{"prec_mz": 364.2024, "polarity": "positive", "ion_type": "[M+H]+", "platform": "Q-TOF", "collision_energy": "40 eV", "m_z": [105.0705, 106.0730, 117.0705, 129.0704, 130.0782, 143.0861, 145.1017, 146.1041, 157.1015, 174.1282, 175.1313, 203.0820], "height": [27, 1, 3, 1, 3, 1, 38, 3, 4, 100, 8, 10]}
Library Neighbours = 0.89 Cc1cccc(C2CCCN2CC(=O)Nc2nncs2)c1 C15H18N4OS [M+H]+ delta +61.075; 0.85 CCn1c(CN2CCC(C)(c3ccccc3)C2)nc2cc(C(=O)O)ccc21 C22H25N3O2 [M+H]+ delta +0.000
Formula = C22H25N3O2
Fragments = 203.0820 C11H11N2O2+; 174.1282 C12H16N+; 157.1015 C12H13+; 145.1017 C11H13+; 105.0705 C8H9+
Smiles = CCn1c(CN2CCC(c3ccccc3C)C2)nc2cc(C(=O)O)ccc21
